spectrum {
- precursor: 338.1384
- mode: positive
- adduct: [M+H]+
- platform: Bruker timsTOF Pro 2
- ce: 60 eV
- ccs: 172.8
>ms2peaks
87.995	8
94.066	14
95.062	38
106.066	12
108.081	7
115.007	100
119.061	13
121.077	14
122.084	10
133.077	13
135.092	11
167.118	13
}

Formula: C15H20ClN5O2
Smiles: Cn1nccc1C1OCCCC1CNC(=O)Cn1cc(Cl)cn1
